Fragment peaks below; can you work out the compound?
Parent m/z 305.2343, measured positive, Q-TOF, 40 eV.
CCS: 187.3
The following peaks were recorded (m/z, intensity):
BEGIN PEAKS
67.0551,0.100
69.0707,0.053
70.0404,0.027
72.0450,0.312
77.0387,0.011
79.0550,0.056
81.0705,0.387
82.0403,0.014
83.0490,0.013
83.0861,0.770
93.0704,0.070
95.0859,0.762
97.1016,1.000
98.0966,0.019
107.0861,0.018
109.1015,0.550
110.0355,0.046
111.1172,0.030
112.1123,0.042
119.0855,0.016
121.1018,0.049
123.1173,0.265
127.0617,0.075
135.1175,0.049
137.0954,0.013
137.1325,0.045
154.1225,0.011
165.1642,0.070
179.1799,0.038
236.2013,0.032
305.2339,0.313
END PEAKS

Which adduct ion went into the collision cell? [M+H]+
Monoisotopic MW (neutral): 304.2263
Assign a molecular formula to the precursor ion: C17H29N4O+
Assigned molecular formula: C17H28N4O
Which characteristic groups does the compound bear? amide
Molecular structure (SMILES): O=C(Cn1ccnn1)NCC1(C2CCCCC2)CCCCC1
